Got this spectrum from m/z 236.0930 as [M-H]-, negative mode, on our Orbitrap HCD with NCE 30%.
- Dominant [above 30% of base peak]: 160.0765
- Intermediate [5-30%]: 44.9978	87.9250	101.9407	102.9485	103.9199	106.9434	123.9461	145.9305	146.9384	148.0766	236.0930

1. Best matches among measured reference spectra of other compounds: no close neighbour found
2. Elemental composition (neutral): C12H15NO4
3. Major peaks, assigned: 160.0765 C10H10NO-; 148.0766 C9H10NO-; 44.9978 CHO2-
4. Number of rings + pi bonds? 6
5. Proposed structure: COC1(c2ccc(C(=O)O)cn2)CCOCC1
